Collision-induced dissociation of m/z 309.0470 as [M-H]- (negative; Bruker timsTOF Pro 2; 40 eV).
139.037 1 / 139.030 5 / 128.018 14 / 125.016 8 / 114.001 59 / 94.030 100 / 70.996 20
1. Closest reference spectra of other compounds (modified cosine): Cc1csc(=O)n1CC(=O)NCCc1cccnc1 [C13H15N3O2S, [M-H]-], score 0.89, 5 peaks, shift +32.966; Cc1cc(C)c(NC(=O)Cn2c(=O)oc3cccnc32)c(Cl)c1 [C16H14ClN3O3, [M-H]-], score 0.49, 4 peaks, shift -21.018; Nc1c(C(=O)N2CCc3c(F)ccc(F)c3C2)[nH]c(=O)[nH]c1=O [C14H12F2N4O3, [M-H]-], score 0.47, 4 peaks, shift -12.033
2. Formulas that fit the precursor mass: C14H15ClN2O2S (0.0 ppm), C18H12FO2P (-5.2 ppm), C6H14Cl2F2N6O2 (+6.3 ppm), C14H9F3N2O3 (-7.3 ppm), C7H9F3N8OS (-9.5 ppm); 79 CHNOPSFCl formulas within 10 ppm
3. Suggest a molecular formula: C14H15ClN2O2S
4. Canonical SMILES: c1cc(Cl)cc(CCNC(=O)Cn2c(C)csc2=O)c1
